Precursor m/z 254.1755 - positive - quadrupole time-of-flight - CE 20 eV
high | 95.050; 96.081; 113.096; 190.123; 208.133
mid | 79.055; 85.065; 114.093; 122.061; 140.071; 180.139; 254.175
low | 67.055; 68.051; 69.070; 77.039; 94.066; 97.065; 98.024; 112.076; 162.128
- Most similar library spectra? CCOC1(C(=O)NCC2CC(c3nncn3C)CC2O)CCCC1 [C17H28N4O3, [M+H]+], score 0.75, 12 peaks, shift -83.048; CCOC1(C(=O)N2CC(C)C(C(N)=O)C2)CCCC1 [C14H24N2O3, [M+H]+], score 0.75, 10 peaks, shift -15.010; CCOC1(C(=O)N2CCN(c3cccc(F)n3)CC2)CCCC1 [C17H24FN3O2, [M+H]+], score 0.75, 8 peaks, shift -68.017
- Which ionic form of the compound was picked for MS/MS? [M+H]+
- Neutral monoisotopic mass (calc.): 253.1678
- From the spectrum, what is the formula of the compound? C14H23NO3
- Peak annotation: 208.133 C12H18NO2+, 190.123 C12H16NO+, 140.071 C7H10NO2+, 114.093 C6H12NO+, 113.096 C7H13O+, 96.081 C6H10N+, 95.050 C6H7O+, 85.065 C5H9O+
- Degrees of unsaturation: 4
- Best-matching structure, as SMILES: CCOC1(C(=O)N2CC(O)C3(CC3)C2)CCCC1
